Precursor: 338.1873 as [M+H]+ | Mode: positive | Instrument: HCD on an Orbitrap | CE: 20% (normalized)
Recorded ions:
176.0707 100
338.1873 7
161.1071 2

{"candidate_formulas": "C14H29Cl2N5 (+0.1 ppm), C19H28ClNO2 (-2.5 ppm), C11H25FN7O2P (+2.6 ppm), C20H23N3O2 (+3.0 ppm), C12H28ClN7S (-4.5 ppm); 16 CHNOPSFCl formulas within 5 ppm", "formula": "C20H23N3O2", "fragments": "176.0707 C10H10NO2+", "smiles": "CC(=O)Nc1cc(C(=O)N2CCN(c3ccccc3)CC2)ccc1C"}
